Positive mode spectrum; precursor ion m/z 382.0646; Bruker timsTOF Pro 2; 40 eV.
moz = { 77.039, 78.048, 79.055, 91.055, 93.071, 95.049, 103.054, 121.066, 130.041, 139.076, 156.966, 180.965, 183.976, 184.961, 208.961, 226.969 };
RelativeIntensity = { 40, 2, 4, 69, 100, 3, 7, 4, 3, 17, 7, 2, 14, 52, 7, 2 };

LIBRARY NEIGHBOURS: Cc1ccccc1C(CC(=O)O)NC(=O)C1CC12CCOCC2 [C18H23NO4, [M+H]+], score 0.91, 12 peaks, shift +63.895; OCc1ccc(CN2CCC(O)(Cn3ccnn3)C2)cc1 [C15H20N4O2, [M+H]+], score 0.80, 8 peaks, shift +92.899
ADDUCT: [M+H]+
FORMULA: C17H20BrNO4
PRECURSOR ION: C17H21BrNO4+
DIAGNOSTIC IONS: 91.055 = benzyl/tropylium, 77.039 = phenyl
RDBE: 8
SMILES: O=C(O)CC(NC(=O)C1CC12CCOCC2)c1ccc(Br)cc1
